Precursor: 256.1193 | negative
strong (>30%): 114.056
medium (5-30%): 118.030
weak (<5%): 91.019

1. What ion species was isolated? [M-H]-
2. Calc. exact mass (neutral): 257.1263
3. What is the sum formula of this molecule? C12H19NO5
4. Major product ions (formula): 118.030 C7H4NO-, 114.056 C5H8NO2-
5. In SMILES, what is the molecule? O=C(O)C1CCCN1C(=O)COCC1CCCO1
6. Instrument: Bruker timsTOF Pro 2
7. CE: 40 eV
8. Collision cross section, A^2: 173.6
